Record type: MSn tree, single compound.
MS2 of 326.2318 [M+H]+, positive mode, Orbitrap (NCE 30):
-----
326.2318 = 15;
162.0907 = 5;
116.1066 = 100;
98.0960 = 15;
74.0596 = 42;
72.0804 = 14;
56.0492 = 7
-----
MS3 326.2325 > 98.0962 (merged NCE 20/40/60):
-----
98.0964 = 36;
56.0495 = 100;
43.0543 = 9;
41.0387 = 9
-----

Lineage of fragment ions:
C18H32NO4+ -(C12H20O4)-> C6H12N+
{"formula": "C18H31NO4", "smiles": "CC(C)NCC(O)COc1ccc(COCCOC(C)C)cc1", "name": "Bisoprolol"}
